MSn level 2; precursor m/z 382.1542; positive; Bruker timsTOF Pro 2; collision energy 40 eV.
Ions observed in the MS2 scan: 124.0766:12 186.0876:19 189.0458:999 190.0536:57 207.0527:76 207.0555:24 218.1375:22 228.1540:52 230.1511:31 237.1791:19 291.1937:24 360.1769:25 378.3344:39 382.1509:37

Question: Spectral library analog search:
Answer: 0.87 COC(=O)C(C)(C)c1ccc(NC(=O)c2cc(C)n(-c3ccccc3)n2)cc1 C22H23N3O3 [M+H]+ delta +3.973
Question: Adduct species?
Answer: [M+Na]+
Question: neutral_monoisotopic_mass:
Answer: 359.1645
Question: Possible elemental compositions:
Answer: C12H22FN9OS (-0.6 ppm), C19H22FN3O3 (+1.3 ppm), C16H23F2N3O4 (-1.9 ppm), C13H31Cl2N5S (-7.6 ppm); 65 CHNOPSFCl formulas within 10 ppm
Question: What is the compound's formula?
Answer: C19H22FN3O3
Question: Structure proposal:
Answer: O=C(COC(=O)c1cnn(-c2ccccc2F)c1)NC1CCCCCC1
Question: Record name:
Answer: (cycloheptylcarbamoyl)methyl 1-(2-fluorophenyl)-1H-pyrazole-4-carboxylate
